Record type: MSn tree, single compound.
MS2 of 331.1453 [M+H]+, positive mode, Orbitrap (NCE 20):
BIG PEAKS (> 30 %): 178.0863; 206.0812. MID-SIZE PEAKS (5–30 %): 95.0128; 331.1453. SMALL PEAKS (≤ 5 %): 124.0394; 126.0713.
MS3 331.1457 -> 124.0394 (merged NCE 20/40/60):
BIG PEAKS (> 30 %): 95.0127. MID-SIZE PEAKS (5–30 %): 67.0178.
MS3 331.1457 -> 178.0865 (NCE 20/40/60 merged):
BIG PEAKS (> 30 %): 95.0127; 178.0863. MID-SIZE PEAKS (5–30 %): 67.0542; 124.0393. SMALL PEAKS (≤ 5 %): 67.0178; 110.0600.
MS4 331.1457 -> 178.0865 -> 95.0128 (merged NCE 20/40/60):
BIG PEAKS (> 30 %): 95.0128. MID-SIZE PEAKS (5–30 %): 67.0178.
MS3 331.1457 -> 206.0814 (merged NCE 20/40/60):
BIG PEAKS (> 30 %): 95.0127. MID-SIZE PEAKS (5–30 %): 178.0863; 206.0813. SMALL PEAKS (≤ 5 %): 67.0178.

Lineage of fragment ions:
C18H20FN2O3+ -(C12H14FNO)-> C6H6NO2+
C18H20FN2O3+ -(C8H8FNO)-> C10H12NO2+ -(C5H9N)-> C5H3O2+
C18H20FN2O3+ -(C7H8FN)-> C11H12NO3+
Candidate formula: C18H19FN2O3
Structure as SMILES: CN(C(=O)C1CCN(C(=O)c2ccoc2)CC1)c1ccccc1F
